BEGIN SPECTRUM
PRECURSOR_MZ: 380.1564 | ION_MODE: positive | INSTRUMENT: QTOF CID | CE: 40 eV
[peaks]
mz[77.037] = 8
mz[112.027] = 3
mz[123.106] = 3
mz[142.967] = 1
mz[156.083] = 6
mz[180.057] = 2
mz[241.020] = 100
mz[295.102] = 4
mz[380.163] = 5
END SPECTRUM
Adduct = [M+Na]+
Formula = C17H22F3N3O2
Fragments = 241.020 C8H5F3N2NaO2+
Smiles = C1CC2(C1)CN(C(=O)Nc1cccn(CC(F)(F)F)c1=O)C2C(C)C
